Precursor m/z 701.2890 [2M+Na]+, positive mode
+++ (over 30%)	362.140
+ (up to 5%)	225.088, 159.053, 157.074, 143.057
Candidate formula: C18H18FN5O. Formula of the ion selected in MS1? C36H36F2N10NaO2+. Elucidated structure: c1cccn1C1CCN(C(=O)c2cn(Cc3cccc(F)c3)nn2)C1. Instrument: Bruker timsTOF Pro 2. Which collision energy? 60 eV. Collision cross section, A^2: 265.1.
